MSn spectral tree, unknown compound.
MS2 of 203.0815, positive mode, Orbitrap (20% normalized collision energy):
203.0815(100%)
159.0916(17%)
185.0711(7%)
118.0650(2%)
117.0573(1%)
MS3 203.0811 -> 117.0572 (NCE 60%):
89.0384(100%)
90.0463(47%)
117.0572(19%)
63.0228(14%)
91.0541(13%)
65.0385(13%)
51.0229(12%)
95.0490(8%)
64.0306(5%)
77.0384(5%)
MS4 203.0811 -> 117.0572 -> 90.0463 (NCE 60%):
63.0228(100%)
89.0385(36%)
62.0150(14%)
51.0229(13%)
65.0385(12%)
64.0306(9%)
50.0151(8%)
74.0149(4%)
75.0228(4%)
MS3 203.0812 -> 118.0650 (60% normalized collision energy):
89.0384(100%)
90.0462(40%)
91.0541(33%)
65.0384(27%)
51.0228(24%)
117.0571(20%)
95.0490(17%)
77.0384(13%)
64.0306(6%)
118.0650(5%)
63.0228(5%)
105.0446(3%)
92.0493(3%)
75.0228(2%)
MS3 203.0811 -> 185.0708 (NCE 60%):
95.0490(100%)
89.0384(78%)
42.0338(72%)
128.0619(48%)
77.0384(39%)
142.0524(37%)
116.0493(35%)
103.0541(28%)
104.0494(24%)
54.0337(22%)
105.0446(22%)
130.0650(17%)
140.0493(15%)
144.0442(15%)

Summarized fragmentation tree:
C11H11N2O2+ -(H2O)-> C11H9N2O+
Adduct: [M+H]+
Formula: C11H10N2O2
Smiles: Cc1nn(-c2ccccc2)cc1C(=O)O
